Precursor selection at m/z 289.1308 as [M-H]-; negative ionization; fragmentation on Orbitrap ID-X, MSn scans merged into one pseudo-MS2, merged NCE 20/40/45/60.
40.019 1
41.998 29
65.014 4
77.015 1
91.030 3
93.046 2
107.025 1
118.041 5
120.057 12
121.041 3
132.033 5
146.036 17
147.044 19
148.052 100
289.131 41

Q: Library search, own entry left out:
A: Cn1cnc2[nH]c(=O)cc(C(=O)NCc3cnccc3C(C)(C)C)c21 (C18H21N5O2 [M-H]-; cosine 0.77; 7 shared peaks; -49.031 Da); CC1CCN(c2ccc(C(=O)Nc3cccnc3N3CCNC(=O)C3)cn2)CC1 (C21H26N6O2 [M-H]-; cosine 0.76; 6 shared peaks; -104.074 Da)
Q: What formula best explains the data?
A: C14H18N4O3
Q: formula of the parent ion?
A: C14H17N4O3-
Q: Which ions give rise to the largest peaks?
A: 148.052 C7H6N3O-, 147.044 C7H5N3O-, 41.998 CNO-
Q: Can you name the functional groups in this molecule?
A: amide; alcohol; tertiary amine; benzene ring; pyrrolidine; imidazole
Q: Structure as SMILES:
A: O=C(CN1CCCC1CO)Nc1ccc2[nH]c(=O)[nH]c2c1
Q: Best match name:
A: 2-[(2R)-2-(hydroxymethyl)pyrrolidin-1-yl]-N-(2-oxo-2,3-dihydro-1H-1,3-benzodiazol-5-yl)acetamide
